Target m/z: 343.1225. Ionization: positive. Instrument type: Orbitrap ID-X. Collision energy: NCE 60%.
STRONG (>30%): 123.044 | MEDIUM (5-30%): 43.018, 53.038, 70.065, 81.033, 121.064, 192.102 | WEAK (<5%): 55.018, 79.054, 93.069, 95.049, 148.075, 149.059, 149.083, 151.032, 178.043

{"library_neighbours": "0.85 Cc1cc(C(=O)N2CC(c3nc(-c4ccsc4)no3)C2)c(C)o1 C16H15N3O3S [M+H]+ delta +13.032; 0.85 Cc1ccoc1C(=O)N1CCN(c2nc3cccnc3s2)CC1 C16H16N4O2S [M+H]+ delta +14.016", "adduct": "[M+H]+", "formula": "C17H18N4O2S", "fragments": "192.102 C11H14NO2+, 123.044 C7H7O2+, 81.033 C5H5O+, 70.065 C4H8N+, 53.038 C4H5+", "smiles": "c1c(C)oc(C)c1C(=O)N1CCN(c2ncnc3ccsc23)CC1"}
